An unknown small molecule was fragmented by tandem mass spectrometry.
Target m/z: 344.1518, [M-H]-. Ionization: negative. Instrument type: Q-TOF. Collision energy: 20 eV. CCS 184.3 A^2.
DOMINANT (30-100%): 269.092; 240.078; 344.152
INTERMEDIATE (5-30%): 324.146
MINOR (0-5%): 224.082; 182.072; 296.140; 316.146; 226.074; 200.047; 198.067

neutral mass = 345.1601
precursor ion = C17H19FN5O2-
fragments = 324.146 C17H18N5O2-; 269.092 C13H11N5O2-
neutral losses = FH (hydrogen fluoride) to 324.146
formula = C17H20FN5O2
rdbe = 10
groups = amide, benzene ring, aryl fluoride
smiles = CC(OCC1CC1)C(=O)Nc1cc(-n2nnnc2C2CC2)ccc1F
